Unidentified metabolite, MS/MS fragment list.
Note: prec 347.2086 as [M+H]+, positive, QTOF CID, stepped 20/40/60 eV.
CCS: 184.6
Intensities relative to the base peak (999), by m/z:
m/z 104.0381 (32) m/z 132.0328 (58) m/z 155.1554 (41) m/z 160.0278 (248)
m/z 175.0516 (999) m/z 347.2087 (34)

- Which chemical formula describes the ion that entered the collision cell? C18H27N4O3+
- Fragmentation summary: 175.0516 C9H7N2O2+; 160.0278 C8H4N2O2+; 155.1554 C9H19N2+; 132.0328 C7H4N2O+; 104.0381 C6H4N2+
- Suggest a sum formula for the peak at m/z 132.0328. C7H4N2O+
- Fragment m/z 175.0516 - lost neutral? C9H20N2O
- Proposed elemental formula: C18H26N4O3
- Proposed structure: COc1cccn2ncc(C(=O)N3CCN(CC(C)(C)O)CC3C)c12
